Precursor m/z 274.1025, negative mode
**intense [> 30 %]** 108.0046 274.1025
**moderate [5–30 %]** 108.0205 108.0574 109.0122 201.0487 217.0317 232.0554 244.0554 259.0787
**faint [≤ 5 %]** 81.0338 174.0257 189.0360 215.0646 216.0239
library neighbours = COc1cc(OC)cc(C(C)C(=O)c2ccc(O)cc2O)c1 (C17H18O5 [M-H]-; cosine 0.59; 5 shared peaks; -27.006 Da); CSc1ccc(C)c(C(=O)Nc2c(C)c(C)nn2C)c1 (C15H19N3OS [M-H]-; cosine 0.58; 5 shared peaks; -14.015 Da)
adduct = [M-H]-
neutral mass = 275.1092
candidate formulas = C14H17N3OS (+2.0 ppm), C12H19FNO3P (+4.1 ppm), C19H14FN (-4.5 ppm), C16H15F2NO (-8.7 ppm); 25 CHNOPSFCl formulas within 10 ppm
formula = C14H17N3OS
fragments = 259.0787 C13H13N3OS-, 232.0554 C11H10N3OS-, 108.0046 C6H4S-
neutral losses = CH3 (a methyl radical) to 259.0787, C3H6 (propene) to 232.0554
name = 4-(methylsulfanyl)-N-[1-(propan-2-yl)-1H-pyrazol-5-yl]benzamide
smiles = c1cc(NC(=O)c2ccc(SC)cc2)n(C(C)C)n1
instrument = Bruker timsTOF Pro 2
collision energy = stepped 20/40/60 eV
ccs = 169.9
